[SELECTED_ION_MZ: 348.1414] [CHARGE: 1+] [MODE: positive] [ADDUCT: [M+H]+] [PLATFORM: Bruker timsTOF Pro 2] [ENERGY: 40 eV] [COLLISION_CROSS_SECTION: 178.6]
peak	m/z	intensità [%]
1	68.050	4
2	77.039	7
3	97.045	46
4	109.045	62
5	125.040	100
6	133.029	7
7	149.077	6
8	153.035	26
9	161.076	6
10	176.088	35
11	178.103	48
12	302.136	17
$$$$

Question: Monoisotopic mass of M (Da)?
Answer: 347.1333
Question: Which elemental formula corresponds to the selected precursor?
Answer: C19H20F2NO3+
Question: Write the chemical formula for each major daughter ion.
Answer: 302.136 C18H18F2NO+, 178.103 C11H13FN+, 176.088 C11H11FN+, 125.040 C7H6FO+, 109.045 C7H6F+
Question: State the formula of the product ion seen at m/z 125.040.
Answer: C7H6FO+
Question: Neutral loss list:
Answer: CH2O2 (formic acid (or H2O + CO)) to 302.136
Question: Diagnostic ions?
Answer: 109.045 = fluorobenzyl
Question: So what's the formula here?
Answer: C19H19F2NO3
Question: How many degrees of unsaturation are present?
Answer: 10
Question: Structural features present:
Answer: carboxylic acid; alcohol; tertiary amine; benzene ring; pyrrolidine; aryl fluoride
Question: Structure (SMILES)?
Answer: O=C(O)C(c1ccccc1F)N1CCC(O)(Cc2ccc(F)cc2)C1
